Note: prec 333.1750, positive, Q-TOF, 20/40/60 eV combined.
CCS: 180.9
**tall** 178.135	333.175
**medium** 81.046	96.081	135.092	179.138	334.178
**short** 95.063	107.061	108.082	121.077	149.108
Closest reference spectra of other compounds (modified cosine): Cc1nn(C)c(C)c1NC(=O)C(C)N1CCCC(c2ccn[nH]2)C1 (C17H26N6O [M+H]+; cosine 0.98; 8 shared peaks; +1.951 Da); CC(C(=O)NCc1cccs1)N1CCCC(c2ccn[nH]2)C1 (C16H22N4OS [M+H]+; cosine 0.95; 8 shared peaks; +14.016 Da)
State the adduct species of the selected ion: [M+H]+
Suggest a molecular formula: C17H24N4OS
Which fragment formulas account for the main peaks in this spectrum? 178.135 C10H16N3+, 135.092 C8H11N2+, 96.081 C6H10N+
What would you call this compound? 2-[3-(1H-pyrazol-5-yl)piperidin-1-yl]-N-[2-(thiophen-2-yl)ethyl]propanamide
Write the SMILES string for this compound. C1CCN(C(C)C(=O)NCCc2cccs2)CC1c1ccn[nH]1
